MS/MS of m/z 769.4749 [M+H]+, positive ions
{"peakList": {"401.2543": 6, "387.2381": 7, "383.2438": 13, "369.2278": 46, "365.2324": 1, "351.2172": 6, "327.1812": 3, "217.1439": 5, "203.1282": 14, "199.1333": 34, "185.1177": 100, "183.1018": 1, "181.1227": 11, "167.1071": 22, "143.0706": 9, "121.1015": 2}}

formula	C41H68O13
fragments	383.2438 C21H35O6+; 369.2278 C20H33O6+; 203.1282 C10H19O4+; 199.1333 C11H19O3+; 185.1177 C10H17O3+; 181.1227 C11H17O2+; 167.1071 C10H15O2+; 143.0706 C7H11O3+
groups	carboxylic acid; ester; alcohol
smiles	CCC(O)CC1CCC(C(C)C(=O)OC(C)CC2CCC(C(C)C(=O)OC(C)CC3CCC(C(C)C(=O)OC(C)CC4CCC(C(C)C(=O)O)O4)O3)O2)O1
instrument	Orbitrap ID-X
collision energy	NCE 20%
